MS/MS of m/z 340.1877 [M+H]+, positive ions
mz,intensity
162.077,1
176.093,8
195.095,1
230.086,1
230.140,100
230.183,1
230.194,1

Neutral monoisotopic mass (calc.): 339.1808. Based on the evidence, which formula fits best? C17H21N7O. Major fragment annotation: 230.140 C12H16N5+, 176.093 C8H10N5+. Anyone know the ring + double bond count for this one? 11. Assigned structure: Cc1cnc(OCC2CCCN(c3ncnc4c3cnn4C)C2)nc1. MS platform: Orbitrap ID-X. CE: NCE 30%.
